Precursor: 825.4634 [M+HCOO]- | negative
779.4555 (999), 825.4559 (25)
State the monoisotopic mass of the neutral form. 780.4660
Formula: C42H68O13
What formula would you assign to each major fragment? 779.4555 C42H67O13-
What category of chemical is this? Lipids and lipid-like molecules > Prenol lipids > Terpene glycosides
Classify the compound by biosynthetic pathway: Terpenoids; Triterpenoids
Functional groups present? alcohol; glycoside
Compound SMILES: OC1C(C)OC(OC2CCC3(C)C(CCC4(C)C3C=CC35OCC6(CCC(C)(C)CC63)C(O)CC45C)C2(C)CO)C(O)C1OC1OC(CO)C(O)C(O)C1O
Which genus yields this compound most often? Bupleurum
Which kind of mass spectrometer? Orbitrap ID-X
CE: 15% (normalized)
